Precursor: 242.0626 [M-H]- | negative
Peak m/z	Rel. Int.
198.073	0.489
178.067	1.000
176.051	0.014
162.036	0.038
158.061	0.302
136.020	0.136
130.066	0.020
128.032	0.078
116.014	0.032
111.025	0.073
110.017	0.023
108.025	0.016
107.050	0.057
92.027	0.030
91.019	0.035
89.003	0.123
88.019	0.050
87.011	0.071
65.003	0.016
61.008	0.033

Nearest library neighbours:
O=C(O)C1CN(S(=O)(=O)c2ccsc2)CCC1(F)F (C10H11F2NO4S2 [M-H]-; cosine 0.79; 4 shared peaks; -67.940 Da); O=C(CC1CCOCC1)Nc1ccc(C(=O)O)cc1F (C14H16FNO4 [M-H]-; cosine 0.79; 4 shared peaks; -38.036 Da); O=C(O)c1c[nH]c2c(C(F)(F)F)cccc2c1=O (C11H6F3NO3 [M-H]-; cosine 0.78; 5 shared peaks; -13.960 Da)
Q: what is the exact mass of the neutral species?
243.0707
Candidate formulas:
C14H10FNO2 (+1.3 ppm), C7H18NO4PS (+1.9 ppm), C9H13F4NS (-2.5 ppm), C11H11F2NO3 (-3.4 ppm), C9H11ClFN5 (+4.8 ppm); 11 CHNOPSFCl formulas within 5 ppm
Formula:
C11H11F2NO3
Annotate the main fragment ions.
198.073 C10H10F2NO-, 178.067 C10H9FNO-, 162.036 C9H5FNO-, 158.061 C10H8NO-, 136.020 C7H3FNO-, 128.032 C6H4F2N-, 111.025 C6H4FO-
Tentative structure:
CC(C)C(=O)Nc1cc(C(=O)O)c(F)cc1F
MS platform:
Orbitrap ID-X, MSn scans merged into one pseudo-MS2
Which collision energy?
stepped or merged NCE 15/20/40/60
